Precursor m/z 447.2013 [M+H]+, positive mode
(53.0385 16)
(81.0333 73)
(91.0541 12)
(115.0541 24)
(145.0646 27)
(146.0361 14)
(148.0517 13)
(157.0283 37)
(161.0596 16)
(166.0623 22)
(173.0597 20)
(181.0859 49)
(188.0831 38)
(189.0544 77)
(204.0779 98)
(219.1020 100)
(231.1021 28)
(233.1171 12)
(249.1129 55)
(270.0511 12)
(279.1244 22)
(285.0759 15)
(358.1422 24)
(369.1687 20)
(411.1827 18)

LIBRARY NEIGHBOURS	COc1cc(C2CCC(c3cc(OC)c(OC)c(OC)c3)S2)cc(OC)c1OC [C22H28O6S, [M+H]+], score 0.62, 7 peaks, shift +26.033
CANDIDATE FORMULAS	C26H27FN4S (-0.1 ppm), C24H30O8 (-0.1 ppm), C18H31N4O7P (+2.2 ppm); 90 CHNOPSFCl formulas within 5 ppm
FORMULA	C24H30O8
FRAGMENTS	249.1129 C14H17O4+; 219.1020 C13H15O3+; 204.0779 C12H12O3+; 189.0544 C11H9O3+; 188.0831 C12H12O2+; 181.0859 C10H13O3+; 157.0283 C10H5O2+; 81.0333 C5H5O+
NP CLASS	Shikimates and Phenylpropanoids; Lignans; Furofuranoid lignans
NAME	Yangambin
SMILES	COc1cc(C2OCC3C(c4cc(OC)c(OC)c(OC)c4)OCC23)cc(OC)c1OC
INSTRUMENT	Orbitrap ID-X, MSn scans merged into one pseudo-MS2
COLLISION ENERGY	NCE 15/20/40/60 merged
